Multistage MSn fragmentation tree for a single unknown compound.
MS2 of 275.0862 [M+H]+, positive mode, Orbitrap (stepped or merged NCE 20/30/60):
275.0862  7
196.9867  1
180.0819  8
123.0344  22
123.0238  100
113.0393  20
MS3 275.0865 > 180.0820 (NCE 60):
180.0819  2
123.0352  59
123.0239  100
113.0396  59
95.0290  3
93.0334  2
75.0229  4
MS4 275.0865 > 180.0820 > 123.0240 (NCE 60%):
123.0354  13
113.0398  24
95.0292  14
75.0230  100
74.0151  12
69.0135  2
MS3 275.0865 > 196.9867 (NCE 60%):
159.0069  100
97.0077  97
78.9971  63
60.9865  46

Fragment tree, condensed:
C11H16FN2O3S+ -(CH5NO2S)-> C10H11FNO+ -(C3H7N)-> C7H4FO+
Chemical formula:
C11H15FN2O3S
Propose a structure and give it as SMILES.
N(CCN(C)C(=O)c1ccc(F)cc1)S(C)(=O)=O
